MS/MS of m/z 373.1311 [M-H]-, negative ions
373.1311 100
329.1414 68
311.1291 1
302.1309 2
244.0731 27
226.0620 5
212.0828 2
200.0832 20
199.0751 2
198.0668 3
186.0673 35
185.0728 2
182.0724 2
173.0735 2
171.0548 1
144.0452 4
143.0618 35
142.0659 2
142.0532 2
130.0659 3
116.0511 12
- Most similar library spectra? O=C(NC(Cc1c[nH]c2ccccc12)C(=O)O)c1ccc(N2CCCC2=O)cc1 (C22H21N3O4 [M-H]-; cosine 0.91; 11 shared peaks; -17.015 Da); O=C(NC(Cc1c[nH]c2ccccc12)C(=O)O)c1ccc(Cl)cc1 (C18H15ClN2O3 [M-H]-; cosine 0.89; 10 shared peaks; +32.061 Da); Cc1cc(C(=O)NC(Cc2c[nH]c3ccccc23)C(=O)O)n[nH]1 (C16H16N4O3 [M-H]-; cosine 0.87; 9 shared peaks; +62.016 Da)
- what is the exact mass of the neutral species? 374.1379
- Formula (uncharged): C21H18N4O3
- Which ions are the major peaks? 329.1414 C20H17N4O-; 244.0731 C12H10N3O3-; 200.0832 C11H10N3O-; 186.0673 C10H8N3O-; 143.0618 C9H7N2-
- Can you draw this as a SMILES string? C(=O)(NC(Cc1c[nH]c2ccccc12)C(=O)O)c1ccc(-n2cccn2)cc1
- Instrument: Bruker timsTOF Pro 2
- Collision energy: 20/40/60 eV combined
- CCS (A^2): 195.8
